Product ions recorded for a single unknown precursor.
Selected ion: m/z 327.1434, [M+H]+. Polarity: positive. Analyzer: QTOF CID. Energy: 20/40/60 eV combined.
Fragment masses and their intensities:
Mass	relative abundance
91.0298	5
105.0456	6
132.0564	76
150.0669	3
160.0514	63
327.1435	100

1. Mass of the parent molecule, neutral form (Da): 326.1354
2. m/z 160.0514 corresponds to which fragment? C8H6N3O+
3. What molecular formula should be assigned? C15H17F3N4O
4. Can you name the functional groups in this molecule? amide; pyridine; piperidine; imidazole; trifluoromethyl
5. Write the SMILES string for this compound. O=C(c1ccnc2c1ncn2C)N1CCCC(CC(F)(F)F)C1
